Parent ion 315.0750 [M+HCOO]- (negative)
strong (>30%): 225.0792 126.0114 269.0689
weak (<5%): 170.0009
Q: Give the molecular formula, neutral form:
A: C12H15ClN2O3
Q: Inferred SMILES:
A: CC(C)(C)NC(=O)Nc1ccc(Cl)c(C(=O)O)c1
Q: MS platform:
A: Orbitrap ID-X, MSn scans merged into one pseudo-MS2
Q: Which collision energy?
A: stepped or merged NCE 15/20/40/60
